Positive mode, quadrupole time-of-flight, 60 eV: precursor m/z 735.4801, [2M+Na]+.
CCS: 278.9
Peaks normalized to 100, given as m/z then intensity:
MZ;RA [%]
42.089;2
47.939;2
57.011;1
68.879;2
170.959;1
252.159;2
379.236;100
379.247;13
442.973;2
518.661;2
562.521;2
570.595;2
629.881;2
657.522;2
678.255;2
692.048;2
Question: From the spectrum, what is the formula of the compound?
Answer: C22H32N2O2
Question: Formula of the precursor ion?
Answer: C44H64N4NaO4+
Question: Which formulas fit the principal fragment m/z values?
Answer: 379.236 C22H32N2NaO2+
Question: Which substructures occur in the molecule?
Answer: amide; methoxy; tertiary amine; benzene ring; pyrrolidine
Question: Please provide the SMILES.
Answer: COC1(CC(=O)N2CC3(CCN(Cc4cc(C)cc(C)c4)C3)C2)CCC1
